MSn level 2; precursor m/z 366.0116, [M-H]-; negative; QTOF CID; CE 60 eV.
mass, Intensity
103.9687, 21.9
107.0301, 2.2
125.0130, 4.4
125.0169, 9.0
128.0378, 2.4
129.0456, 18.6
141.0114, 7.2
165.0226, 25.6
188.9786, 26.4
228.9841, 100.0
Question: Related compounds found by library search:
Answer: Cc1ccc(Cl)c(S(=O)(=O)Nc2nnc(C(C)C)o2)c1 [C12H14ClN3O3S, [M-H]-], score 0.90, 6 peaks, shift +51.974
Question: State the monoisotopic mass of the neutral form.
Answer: 367.0194
Question: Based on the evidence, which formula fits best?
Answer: C15H11ClFN3O3S
Question: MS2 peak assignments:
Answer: 188.9786 C7H6ClO2S-, 129.0456 C8H5N2-
Question: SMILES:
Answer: S(=O)(=O)(Nc1nnc(-c2ccc(F)cc2)o1)c1ccc(C)c(Cl)c1
